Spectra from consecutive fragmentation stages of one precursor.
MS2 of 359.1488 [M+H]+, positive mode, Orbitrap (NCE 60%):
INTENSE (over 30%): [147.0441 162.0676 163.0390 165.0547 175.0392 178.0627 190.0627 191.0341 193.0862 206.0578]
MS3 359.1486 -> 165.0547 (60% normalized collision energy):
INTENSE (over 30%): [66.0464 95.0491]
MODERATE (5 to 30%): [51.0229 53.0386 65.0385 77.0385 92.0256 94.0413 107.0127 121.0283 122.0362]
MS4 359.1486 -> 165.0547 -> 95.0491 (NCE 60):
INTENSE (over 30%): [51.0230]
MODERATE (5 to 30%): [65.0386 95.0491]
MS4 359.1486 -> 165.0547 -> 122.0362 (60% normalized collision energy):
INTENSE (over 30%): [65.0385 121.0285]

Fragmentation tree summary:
C20H23O6+ -(C11H14O3)-> C9H9O3+ -(C3H2O2)-> C6H7O+
C20H23O6+ -(C11H14O3)-> C9H9O3+ -(C2H3O)-> C7H6O2+
1. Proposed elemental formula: C20H22O6
2. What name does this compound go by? MD2-IN-1
3. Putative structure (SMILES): COc1ccc(C(=O)C=Cc2cc(OC)c(OC)c(OC)c2)cc1OC
